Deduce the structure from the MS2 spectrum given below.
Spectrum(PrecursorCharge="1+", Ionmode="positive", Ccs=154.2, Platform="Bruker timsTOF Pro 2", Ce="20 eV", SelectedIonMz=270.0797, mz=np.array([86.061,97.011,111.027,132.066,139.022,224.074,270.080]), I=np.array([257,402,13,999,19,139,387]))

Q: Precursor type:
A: [M+H]+
Q: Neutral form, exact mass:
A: 269.0722
Q: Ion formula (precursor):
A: C12H16NO4S+
Q: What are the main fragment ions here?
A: 224.074 C11H14NO2S+, 132.066 C5H10NO3+, 97.011 C5H5S+, 86.061 C4H8NO+
Q: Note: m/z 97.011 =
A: C5H5S+
Q: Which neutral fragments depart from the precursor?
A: CH2O2 (formic acid (or H2O + CO)) to 224.074
Q: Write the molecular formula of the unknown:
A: C12H15NO4S
Q: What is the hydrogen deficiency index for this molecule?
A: 6
Q: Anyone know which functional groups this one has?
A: carboxylic acid, amide, morpholine, thiophene
Q: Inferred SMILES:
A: O=C(O)C1CN(C(=O)CCc2cccs2)CCO1
